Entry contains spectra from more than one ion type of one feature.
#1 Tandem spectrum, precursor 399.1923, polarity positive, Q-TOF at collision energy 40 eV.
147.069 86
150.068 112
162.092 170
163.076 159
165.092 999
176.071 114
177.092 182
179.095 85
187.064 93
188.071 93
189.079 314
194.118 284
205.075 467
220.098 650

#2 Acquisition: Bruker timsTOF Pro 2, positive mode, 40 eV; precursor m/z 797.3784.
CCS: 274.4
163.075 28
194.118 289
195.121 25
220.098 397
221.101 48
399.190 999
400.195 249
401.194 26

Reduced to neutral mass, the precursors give 398.1850 from 399.1923 as [M+H]+; 398.1856 from 797.3784 as [2M+H]+.
{"formula": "C22H26N2O5", "fragments": "from the [2M+H]+ precursor, 399.190 C22H27N2O5+, 220.098 C12H14NO3+, 194.118 C11H16NO2+", "smiles": "COc1cc2c(cc1OC)CN(C(=O)NCCc1ccc3c(c1)OCCO3)CC2", "name": "N-[2-(2,3-dihydro-1,4-benzodioxin-6-yl)ethyl]-6,7-dimethoxy-1,2,3,4-tetrahydroisoquinoline-2-carboxamide"}
